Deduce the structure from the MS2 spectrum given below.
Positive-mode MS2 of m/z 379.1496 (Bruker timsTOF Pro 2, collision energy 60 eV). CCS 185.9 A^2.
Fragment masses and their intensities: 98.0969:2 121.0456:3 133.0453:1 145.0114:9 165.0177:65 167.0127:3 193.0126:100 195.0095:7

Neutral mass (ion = [M+H]+): 379.1496 - 1.0073 = 378.1423 Da.
10 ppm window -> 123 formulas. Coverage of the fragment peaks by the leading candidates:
C13H23ClN6O5 +1.3 ppm, 95%
C13H19N10O2P -1.8 ppm, 96%
C10H25F2N6O3PS +2.3 ppm, 100%
C19H23FN2O3S +2.6 ppm, 100%
C17H25F3N2S2 +3.2 ppm, 96%
Tied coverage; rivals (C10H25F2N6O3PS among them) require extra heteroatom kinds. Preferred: C19H23FN2O3S, +2.6 ppm, RDBE 9.
Interpreting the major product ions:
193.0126 C10H6FOS+, loss of C9H18N2O2
165.0177 C9H6FS+, loss of C10H18N2O3
Final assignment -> 2-{[1-(4-fluoro-3-methyl-1-benzothiophene-2-carbonyl)azepan-4-yl](methyl)amino}acetic acid, C19H23FN2O3S, Cc1c(C(=O)N2CCCC(N(C)CC(=O)O)CC2)sc2cccc(F)c12
Because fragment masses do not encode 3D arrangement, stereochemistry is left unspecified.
